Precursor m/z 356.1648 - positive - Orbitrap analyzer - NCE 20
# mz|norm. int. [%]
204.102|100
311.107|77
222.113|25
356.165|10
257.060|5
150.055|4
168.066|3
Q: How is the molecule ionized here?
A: [M+H]+
Q: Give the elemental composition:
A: C16H25N3O4S
Q: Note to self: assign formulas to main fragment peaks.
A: 311.107 C14H19N2O4S+, 257.060 C10H13N2O4S+, 204.102 C12H14NO2+
Q: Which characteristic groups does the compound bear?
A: amide, sulfonamide, pyridine
Q: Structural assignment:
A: Cc1cc(C)n(CC2CC2)c(=O)c1C(=O)NCCS(=O)(=O)N(C)C
Q: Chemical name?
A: 1-(cyclopropylmethyl)-N-[2-(dimethylsulfamoyl)ethyl]-4,6-dimethyl-2-oxo-1,2-dihydropyridine-3-carboxamide
